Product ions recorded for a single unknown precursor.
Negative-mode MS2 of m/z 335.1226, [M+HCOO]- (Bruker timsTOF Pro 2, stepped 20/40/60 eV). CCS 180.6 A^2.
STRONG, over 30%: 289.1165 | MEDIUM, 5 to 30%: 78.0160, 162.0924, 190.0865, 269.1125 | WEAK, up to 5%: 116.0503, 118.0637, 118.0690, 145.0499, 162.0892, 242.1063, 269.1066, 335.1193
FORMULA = C13H17F3N2O2
SMILES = CCOCc1ccc(CNC(=O)NCC(F)(F)F)cc1
